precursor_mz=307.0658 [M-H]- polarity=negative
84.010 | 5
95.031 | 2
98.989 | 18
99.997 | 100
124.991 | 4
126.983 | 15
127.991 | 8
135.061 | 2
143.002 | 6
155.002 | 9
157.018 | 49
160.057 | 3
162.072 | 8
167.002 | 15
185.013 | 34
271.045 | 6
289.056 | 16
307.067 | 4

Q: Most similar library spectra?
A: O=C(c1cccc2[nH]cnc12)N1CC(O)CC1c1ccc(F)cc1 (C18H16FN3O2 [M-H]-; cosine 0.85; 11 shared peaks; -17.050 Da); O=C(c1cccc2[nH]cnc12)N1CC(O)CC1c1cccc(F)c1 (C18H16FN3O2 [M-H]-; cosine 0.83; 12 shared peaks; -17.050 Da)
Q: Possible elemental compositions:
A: C15H14ClFN2O2 (+1.0 ppm), C14H17N2O2PS (-5.7 ppm), C7H19Cl2FN6S (-7.2 ppm); 68 CHNOPSFCl formulas within 10 ppm
Q: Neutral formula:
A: C15H14ClFN2O2
Q: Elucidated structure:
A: C1C(O)CN(C(=O)c2cc(Cl)c[nH]2)C1c1ccc(F)cc1
Q: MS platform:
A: Bruker timsTOF Pro 2
Q: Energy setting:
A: 40 eV
Q: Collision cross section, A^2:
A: 169.7
